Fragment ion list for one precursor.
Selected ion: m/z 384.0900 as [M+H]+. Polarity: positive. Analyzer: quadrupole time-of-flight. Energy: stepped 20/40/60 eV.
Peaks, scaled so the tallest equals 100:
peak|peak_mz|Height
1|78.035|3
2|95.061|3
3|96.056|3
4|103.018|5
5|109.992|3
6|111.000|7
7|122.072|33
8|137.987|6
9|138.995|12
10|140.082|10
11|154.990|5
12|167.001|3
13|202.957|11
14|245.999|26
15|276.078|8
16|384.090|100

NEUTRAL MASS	383.0819
PRECURSOR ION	C15H19ClN5O3S+
FRAGMENTS	245.999 C9H9ClNO3S+; 202.957 C7H4ClO3S+; 138.995 C7H4ClO+; 122.072 C6H8N3+; 111.000 C6H4Cl+
FORMULA	C15H18ClN5O3S
RDBE	9
GROUPS	amide, sulfonamide, benzene ring, aryl chloride
SMILES	CN(C)S(=O)(=O)c1cc(C(=O)NC2CCc3ncnn3C2)ccc1Cl
NAME	4-chloro-3-(dimethylsulfamoyl)-N-{5H,6H,7H,8H-[1,2,4]triazolo[1,5-a]pyridin-6-yl}benzamide
